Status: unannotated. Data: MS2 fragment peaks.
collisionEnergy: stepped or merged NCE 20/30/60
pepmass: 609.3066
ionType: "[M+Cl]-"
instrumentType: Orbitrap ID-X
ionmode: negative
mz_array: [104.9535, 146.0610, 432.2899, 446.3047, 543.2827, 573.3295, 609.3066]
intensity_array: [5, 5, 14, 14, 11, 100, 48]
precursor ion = C33H45ClF3N2O3-
fragments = 573.3295 C33H44F3N2O3-; 446.3047 C28H39F3N-; 432.2899 C29H38NO2-
neutral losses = ClH (hydrogen chloride) to 573.3295
formula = C33H45F3N2O3
rdbe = 11
name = CDDO-dhTFEA
smiles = CC1(C)CCC2(C(=O)NCC(F)(F)F)CCC3(C)C(C(=O)CC4C5(C)C=C(C#N)C(=O)C(C)(C)C5CCC43C)C2C1
